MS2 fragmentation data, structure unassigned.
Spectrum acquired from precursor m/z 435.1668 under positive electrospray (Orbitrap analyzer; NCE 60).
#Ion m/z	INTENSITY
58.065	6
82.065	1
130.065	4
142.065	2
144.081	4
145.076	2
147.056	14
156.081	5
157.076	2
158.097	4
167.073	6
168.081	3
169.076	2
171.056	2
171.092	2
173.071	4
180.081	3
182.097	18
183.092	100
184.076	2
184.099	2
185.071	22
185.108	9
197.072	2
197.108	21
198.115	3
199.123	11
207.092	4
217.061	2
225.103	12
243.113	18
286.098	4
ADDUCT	[M+H]+
NEUTRAL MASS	434.1590
PRECURSOR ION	C23H23N4O5+
FRAGMENTS	243.113 C14H15N2O2+; 197.108 C13H13N2+; 185.071 C11H9N2O+; 183.092 C12H11N2+; 182.097 C13H12N+
FORMULA	C23H22N4O5
RDBE	15
CLASS	Organoheterocyclic compounds > Diazanaphthalenes > Benzodiazines
GROUPS	carboxylic acid; lactam; alcohol; secondary amine; benzene ring; pyrimidine
SMILES	N1C2N(C(=O)C1(C)C)c1ccccc1C2(O)CC(C(=O)O)n1cnc2ccccc2c1=O
NAME	Tryptoquivaline Q
